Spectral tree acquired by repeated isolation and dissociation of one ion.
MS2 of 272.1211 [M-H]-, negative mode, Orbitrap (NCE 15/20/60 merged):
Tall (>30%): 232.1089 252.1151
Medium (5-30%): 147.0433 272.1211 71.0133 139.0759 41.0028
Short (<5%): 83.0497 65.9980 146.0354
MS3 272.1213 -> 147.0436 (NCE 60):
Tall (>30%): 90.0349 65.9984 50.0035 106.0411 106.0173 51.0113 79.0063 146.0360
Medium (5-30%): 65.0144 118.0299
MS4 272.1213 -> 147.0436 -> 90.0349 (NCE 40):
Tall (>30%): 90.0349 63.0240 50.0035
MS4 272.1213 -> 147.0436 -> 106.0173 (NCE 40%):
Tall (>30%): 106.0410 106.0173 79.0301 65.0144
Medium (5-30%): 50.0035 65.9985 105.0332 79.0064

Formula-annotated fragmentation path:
C12H16F2N3O2- -(C5H11F2O)-> C7H5N3O- -(CHN2O)-> C6H4N-
C12H16F2N3O2- -(C5H11F2O)-> C7H5N3O- -(C2H3N)-> C5H2N2O-
Suggest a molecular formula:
C12H17F2N3O2
Translate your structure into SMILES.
Cc1[nH]nc(C(F)F)c1NC(=O)CC1CCOCC1
